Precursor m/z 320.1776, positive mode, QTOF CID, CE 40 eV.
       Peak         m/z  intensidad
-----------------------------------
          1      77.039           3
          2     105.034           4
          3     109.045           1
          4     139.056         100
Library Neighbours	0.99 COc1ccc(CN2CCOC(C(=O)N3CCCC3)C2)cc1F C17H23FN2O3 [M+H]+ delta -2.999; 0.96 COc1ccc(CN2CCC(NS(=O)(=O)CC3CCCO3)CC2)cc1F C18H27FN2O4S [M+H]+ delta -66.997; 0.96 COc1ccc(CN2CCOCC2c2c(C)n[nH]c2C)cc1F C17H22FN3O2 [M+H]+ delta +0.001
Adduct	[M+H]+
Formula	C17H22FN3O2
Precursor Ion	C17H23FN3O2+
Rdbe	8
Smiles	COc1ccc(CN2CCOC(Cn3cc(C)cn3)C2)cc1F
